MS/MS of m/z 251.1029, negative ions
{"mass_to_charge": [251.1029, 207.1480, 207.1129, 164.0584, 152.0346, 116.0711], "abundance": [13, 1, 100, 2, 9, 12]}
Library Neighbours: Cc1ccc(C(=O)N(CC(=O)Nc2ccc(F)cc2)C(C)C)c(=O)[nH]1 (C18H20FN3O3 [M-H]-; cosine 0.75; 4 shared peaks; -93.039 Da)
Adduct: [M-H]-
Neutral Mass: 252.1110
Candidate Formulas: C13H17FN2S (+2.1 ppm), C10H18F2N2OS (-2.4 ppm), C12H16N2O4 (-3.3 ppm), C12H19ClF2O (+3.7 ppm), C11H19F2O2P (+4.4 ppm); 6 CHNOPSFCl formulas within 5 ppm
Formula: C12H16N2O4
Precursor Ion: C12H15N2O4-
Fragments: 207.1129 C11H15N2O2-, 116.0711 C5H10NO2-
Neutral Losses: CO2 (carbon dioxide) to 207.1129
Groups: carboxylic acid; amide; pyridine
Smiles: CCCN(CC(=O)O)C(=O)c1ccc(C)[nH]c1=O
Instrument: Orbitrap ID-X
Collision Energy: NCE 20%
